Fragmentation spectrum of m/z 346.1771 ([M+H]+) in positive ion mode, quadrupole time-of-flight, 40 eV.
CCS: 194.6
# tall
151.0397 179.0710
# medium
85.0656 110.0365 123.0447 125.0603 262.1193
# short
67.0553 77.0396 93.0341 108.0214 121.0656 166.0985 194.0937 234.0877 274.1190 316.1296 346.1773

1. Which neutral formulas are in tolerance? C12H29Cl2N5O2 (0.0 ppm), C18H23N3O4 (+2.8 ppm), C9H28N7O3PS (-4.0 ppm); 48 CHNOPSFCl formulas within 10 ppm
2. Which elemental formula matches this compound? C18H23N3O4
3. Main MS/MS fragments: 316.1296 C16H18N3O4+, 262.1193 C13H16N3O3+, 179.0710 C10H11O3+, 151.0397 C8H7O3+, 125.0603 C7H9O2+, 123.0447 C7H7O2+, 110.0365 C4H4N3O+, 85.0656 C5H9O+
4. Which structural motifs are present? amide; methoxy; benzene ring; pyrazole
5. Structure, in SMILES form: CCOc1ccc(C(=O)Nc2cnn(CC3CCCO3)c2)cc1OC
